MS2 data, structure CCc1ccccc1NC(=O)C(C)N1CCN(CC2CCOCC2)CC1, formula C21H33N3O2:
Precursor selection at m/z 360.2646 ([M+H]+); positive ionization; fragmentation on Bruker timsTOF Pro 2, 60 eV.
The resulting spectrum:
ABUNDANT (30-100%): [182.1422 / 112.1000 / 97.0767 / 97.0655 / 84.0817]
LESS ABUNDANT (5-30%): [211.1815 / 196.1579 / 154.1231 / 111.0923 / 99.0811 / 81.0709 / 79.0551 / 77.0394 / 67.0555]
LOW ABUNDANCE (0-5%): [126.1154 / 83.0610 / 69.0707]
CCS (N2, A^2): 188.4
